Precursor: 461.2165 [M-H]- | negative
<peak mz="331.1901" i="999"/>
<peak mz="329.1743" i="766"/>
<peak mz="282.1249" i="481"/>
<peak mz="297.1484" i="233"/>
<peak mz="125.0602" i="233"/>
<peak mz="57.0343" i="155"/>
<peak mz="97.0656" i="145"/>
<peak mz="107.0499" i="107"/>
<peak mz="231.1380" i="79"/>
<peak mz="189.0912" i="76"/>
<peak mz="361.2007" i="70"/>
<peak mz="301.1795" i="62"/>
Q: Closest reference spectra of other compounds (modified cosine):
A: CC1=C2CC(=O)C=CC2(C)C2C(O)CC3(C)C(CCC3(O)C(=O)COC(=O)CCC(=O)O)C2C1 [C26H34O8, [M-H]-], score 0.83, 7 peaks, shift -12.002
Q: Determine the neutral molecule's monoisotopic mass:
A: 462.2254
Q: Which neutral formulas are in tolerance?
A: C18H35Cl2F3N6 (-3.2 ppm), C25H34O8 (-3.4 ppm), C21H39ClN4OS2 (-3.5 ppm), C22H28F6N4 (+4.2 ppm); 89 CHNOPSFCl formulas within 5 ppm
Q: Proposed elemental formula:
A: C25H34O8
Q: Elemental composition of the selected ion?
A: C25H33O8-
Q: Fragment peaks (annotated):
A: 331.1901 C20H27O4-; 329.1743 C20H25O4-; 297.1484 C19H21O3-; 282.1249 C18H18O3-; 125.0602 C7H9O2-
Q: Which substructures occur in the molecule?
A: carboxylic acid, ester, ketone, alcohol, steroid-type tetracycle
Q: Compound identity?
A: hydrocortisone hemisuccinate
Q: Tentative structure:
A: CC12CCC(=O)C=C1CCC1C2C(O)CC2(C)C1CCC2(O)C(=O)COC(=O)CCC(=O)O
Q: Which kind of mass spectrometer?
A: Orbitrap ID-X, MSn scans merged into one pseudo-MS2
Q: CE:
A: NCE 15/20/40/60 merged
